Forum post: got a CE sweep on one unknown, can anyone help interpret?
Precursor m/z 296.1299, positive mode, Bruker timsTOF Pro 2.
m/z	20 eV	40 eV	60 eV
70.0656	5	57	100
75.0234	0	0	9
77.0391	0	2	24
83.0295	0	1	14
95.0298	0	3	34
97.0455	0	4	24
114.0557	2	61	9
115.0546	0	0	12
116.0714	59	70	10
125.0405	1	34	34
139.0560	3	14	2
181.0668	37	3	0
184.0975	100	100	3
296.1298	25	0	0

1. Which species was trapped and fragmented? [M+H]+
2. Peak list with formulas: 181.0668 C10H10FO2+; 139.0560 C8H8FO+; 125.0405 C7H6FO+; 116.0714 C5H10NO2+; 115.0546 C9H7+; 114.0557 C5H8NO2+; 97.0455 C6H6F+; 95.0298 C6H4F+
3. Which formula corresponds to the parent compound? C15H18FNO4
4. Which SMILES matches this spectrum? O=C(O)C1CCCN1C(=O)CCCOc1ccccc1F
